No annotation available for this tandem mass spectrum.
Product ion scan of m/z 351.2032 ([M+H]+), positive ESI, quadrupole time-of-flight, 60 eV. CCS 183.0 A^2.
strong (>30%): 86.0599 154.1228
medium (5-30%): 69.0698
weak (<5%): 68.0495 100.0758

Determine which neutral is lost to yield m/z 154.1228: C8H11N3O3. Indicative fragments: 100.0758 = methylene-morpholinium. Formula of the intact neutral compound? C17H26N4O4. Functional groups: amide, tertiary amine, morpholine. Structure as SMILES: Cc1noc(COC2CN(C(=O)C3COCCN3CC3CCC3)C2)n1. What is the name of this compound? 4-(cyclobutylmethyl)-3-{3-[(3-methyl-1,2,4-oxadiazol-5-yl)methoxy]azetidine-1-carbonyl}morpholine.
